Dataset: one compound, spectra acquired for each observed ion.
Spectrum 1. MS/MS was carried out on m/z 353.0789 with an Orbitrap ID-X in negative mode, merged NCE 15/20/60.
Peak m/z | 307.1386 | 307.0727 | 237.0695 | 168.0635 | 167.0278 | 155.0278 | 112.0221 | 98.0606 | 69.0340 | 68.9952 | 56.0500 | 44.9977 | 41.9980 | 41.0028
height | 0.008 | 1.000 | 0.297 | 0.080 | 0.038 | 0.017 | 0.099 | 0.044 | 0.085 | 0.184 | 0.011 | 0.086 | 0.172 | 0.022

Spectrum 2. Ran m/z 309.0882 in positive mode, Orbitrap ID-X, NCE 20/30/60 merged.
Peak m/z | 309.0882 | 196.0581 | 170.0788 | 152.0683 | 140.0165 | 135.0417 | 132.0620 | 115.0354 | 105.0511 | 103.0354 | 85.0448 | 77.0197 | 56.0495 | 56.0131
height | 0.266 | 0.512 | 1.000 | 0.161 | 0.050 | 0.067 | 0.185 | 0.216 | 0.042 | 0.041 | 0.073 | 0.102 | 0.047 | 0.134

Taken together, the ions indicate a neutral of 308.0807 from 353.0789 as [M+HCOO]-, 308.0809 from 309.0882 as [M+H]+.
Q: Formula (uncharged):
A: C12H15F3N2O2S
Q: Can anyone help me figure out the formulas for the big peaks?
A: from the [M+HCOO]- precursor, 307.0727 C12H14F3N2O2S-; 112.0221 C5H6NS-; 69.0340 C4H5O-; 68.9952 CF3-; 41.9980 CNO-
Q: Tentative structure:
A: Cc1cscc1NC(=O)N1CCC(O)(C(F)(F)F)CC1
